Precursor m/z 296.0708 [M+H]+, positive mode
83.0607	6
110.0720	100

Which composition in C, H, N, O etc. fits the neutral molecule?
C12H13N3O4S
Precursor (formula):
C12H14N3O4S+
Identify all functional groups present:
carboxylic acid; sulfonamide; benzene ring; pyrazole
Structure, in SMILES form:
Cc1cc(NS(=O)(=O)c2cccc(C(=O)O)c2)n(C)n1
Which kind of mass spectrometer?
Bruker timsTOF Pro 2
Collision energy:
40 eV
CCS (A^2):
163.7
